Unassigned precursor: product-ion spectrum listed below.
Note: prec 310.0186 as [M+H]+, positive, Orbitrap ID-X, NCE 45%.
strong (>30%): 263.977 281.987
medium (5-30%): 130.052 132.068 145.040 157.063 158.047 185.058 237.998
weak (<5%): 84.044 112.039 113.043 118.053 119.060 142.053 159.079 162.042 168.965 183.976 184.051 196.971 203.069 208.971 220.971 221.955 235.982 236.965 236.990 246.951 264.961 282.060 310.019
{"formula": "C12H12BrN3O2", "smiles": "CCOC(=O)c1cnn(-c2cccc(Br)c2)c1N", "name": "ethyl 5-amino-1-(3-bromophenyl)-1H-pyrazole-4-carboxylate"}
